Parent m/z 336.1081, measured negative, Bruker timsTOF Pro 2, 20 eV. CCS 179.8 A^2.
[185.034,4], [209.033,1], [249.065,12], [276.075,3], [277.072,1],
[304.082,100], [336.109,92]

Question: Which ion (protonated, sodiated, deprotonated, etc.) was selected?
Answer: [M-H]-
Question: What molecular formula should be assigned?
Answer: C15H14F3N5O
Question: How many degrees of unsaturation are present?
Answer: 10
Question: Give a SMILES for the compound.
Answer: COC1CN(c2ccc(C#N)c(C(F)(F)F)c2)CC1c1c[nH]nn1
Question: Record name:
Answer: 4-[(3S,4S)-3-methoxy-4-(1H-1,2,3-triazol-4-yl)pyrrolidin-1-yl]-2-(trifluoromethyl)benzonitrile
